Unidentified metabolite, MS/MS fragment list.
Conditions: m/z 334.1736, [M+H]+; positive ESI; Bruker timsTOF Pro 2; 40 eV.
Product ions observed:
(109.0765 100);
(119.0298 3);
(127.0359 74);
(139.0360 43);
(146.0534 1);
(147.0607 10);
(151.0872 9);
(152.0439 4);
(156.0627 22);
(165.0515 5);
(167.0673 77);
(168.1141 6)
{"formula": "C18H21F2N3O", "smiles": "[nH]1nc(C)c(CCC(=O)NC2(c3ccc(F)cc3F)CCC2)c1C"}
